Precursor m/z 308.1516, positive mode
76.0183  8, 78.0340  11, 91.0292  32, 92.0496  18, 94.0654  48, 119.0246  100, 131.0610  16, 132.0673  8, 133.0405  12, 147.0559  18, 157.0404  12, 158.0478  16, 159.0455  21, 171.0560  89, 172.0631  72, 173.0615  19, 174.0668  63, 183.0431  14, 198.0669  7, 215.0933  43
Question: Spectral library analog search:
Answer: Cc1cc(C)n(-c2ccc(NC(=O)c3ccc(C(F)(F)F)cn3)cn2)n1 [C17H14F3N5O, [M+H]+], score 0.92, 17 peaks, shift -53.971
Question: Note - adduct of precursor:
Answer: [M+H]+
Question: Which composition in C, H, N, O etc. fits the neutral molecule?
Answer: C17H17N5O
Question: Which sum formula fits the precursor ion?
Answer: C17H18N5O+
Question: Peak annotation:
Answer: 215.0933 C11H11N4O+, 119.0246 C6H3N2O+, 94.0654 C6H8N+, 92.0496 C6H6N+, 91.0292 C5H3N2+
Question: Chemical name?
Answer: N-[6-(3,5-dimethyl-1H-pyrazol-1-yl)pyridin-3-yl]-6-methylpyridine-2-carboxamide
Question: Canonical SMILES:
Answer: N(C(=O)c1cccc(C)n1)c1ccc(-n2nc(C)cc2C)nc1
Question: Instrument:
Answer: Bruker timsTOF Pro 2
Question: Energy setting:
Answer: 60 eV
Question: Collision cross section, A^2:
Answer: 177.3
